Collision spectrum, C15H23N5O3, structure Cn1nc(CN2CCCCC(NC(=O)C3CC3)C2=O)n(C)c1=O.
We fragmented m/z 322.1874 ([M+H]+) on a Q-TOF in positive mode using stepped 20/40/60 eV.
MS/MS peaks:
strong (>30%): 126.067 [C5H8N3O+] 254.162 [C11H20N5O2+]
medium (5-30%): 209.140 [C10H17N4O+] 304.178 [C15H22N5O2+] 322.188 [C15H24N5O3+]
weak (<5%): 178.111
CCS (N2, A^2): 173.5
